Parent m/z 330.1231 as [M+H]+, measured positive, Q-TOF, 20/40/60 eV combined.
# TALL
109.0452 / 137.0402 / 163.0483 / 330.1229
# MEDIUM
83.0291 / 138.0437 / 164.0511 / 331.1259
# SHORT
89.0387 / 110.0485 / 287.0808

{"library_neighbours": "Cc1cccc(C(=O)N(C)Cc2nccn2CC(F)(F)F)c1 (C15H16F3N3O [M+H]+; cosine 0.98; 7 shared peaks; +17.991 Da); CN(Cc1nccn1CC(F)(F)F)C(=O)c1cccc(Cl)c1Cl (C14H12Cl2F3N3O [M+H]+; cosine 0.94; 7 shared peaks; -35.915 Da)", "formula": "C15H15F4N3O", "precursor_ion": "C15H16F4N3O+", "fragments": "163.0483 C6H6F3N2+; 137.0402 C8H6FO+; 109.0452 C7H6F+", "groups": "amide; benzene ring; imidazole; trifluoromethyl; aryl fluoride", "smiles": "Cc1ccc(C(=O)N(C)Cc2nccn2CC(F)(F)F)cc1F", "name": "3-fluoro-N,4-dimethyl-N-{[1-(2,2,2-trifluoroethyl)-1H-imidazol-2-yl]methyl}benzamide"}
